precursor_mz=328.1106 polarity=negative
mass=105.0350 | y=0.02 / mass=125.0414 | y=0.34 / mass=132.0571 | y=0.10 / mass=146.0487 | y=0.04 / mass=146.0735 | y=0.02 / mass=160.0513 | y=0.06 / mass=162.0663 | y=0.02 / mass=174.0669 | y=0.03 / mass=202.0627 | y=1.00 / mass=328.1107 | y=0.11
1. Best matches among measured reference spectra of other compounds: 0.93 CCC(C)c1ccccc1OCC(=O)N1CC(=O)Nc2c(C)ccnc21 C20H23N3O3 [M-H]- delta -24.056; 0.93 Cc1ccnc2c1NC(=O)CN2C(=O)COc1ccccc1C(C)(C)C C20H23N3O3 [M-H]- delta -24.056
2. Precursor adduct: [M-H]-
3. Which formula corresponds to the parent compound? C17H16FN3O3
4. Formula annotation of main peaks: 202.0627 C10H8N3O2-, 132.0571 C7H6N3-, 125.0414 C7H6FO-
5. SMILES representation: Cc1ccc(F)c(OCC(=O)N2CC(=O)Nc3c(C)ccnc32)c1
6. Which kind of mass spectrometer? Bruker timsTOF Pro 2
7. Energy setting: stepped 20/40/60 eV
8. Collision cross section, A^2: 175.1
